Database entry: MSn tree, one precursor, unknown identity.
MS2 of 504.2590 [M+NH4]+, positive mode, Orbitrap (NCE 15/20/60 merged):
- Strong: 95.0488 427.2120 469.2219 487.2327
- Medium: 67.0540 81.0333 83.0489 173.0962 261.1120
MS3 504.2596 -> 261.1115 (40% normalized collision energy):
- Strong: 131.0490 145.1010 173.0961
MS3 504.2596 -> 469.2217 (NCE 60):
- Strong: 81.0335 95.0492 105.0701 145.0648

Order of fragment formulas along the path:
C27H38NO8+ -(C12H21NO4)-> C15H17O4+
C27H38NO8+ -(H5NO)-> C27H33O7+
Q: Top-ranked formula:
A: C27H34O8
Q: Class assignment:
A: Lipids and lipid-like molecules > Prenol lipids > Triterpenoids
Q: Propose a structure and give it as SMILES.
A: C(O)(C(=O)OC)C1C(C)(C)C(=O)CC2OC34CC(=O)OC(c5ccoc5)C3(C)CCC(C4=C)C21C
Q: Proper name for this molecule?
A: Methyl 6-hydroxyangolensate
Q: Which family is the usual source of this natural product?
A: Meliaceae
